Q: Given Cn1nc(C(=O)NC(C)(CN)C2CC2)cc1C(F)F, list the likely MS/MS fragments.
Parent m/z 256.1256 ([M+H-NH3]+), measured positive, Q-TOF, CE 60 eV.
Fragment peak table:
high (above 30% of base peak): m/z 159.037
mid (5-30%): m/z 80.038, 81.045, 84.025
low (below 5%): m/z 83.031, 111.036
